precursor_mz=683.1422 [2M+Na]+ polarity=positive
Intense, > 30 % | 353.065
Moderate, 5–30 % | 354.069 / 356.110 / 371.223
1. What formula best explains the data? C13H13F3N4OS
2. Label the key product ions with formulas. 353.065 C13H13F3N4NaOS+
3. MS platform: Bruker timsTOF Pro 2
4. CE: 20 eV
5. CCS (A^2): 243.1
